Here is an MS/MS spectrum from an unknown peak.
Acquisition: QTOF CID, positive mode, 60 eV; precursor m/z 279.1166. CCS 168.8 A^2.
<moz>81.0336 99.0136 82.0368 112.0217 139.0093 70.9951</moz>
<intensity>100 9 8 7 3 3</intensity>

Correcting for [M+H]+, the parent compound comes out at 279.1166 - 1.0073 = 278.1093 Da.
Of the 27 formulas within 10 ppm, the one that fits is C14H18N2O2S (+1.5 ppm, RDBE 7).
Sub-formulas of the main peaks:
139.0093 C6H5NOS+, loss of C8H14NO
112.0217 C5H6NS+, loss of C9H13NO2
99.0136 C4H5NS+, loss of C10H14NO2
81.0336 C5H5O+, loss of C9H14N2OS
Annotated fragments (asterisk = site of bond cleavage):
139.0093 *Cc1csc(CC(*)=O)n1
112.0217 *Cc1csc(C*)n1
81.0336 *Cc1ccco1
Pretty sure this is CC(C)Cc1csc(CC(=O)NCc2ccco2)n1 - formula checks out as C14H18N2O2S.
